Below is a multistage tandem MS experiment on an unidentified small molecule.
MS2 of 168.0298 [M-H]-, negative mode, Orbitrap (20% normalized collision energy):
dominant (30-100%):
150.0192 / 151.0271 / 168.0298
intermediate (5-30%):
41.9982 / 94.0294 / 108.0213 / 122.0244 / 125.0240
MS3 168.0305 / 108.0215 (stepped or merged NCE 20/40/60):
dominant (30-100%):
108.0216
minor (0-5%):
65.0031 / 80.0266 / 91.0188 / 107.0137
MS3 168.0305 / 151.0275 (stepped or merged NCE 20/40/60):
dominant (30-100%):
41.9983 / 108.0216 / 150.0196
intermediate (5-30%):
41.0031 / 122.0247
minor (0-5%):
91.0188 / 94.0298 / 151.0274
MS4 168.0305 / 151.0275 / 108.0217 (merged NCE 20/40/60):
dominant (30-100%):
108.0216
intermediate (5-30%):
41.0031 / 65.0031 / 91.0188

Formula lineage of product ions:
C7H6NO4-, minus CH2NO2 gives C6H4O2-
C7H6NO4-, minus HO gives C7H5NO3-, minus CHNO gives C6H4O2-
Best-fit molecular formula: C7H7NO4
Structure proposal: O=C(NO)c1ccc(O)c(O)c1
So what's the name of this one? Didox
